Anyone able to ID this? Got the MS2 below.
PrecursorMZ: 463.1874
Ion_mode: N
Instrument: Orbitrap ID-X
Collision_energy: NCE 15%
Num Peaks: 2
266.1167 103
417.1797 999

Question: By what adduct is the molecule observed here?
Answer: [M+HCOO]-
Question: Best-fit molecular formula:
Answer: C25H26N2O4
Question: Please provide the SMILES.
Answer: C(Cc1ccccc1)(NC(=O)c1ccc(OC)cc1)C(=O)Nc1ccc(OCC)cc1
